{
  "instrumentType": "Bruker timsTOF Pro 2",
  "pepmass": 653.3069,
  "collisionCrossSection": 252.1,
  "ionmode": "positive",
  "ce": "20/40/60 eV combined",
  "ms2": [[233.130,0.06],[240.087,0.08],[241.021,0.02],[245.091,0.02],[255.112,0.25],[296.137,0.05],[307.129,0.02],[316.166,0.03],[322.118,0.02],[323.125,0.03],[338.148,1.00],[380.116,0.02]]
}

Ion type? [2M+Na]+
What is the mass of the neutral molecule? 315.1583
Candidate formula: C17H21N3O3
SMILES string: COc1ccc(C(=O)N2CCCC2)cc1NCc1cc(C)on1
